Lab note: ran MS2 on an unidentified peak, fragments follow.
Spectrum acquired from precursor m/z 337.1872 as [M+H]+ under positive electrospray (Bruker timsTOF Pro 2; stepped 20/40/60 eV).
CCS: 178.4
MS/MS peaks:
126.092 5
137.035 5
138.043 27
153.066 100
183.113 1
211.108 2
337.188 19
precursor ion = C16H25N4O4+
formula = C16H24N4O4
rdbe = 7
groups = amide, methoxy, pyrrolidine, pyrazole
smiles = CNC(=O)C12CCOCC1CN(C(=O)c1c(C)nn(C)c1OC)C2
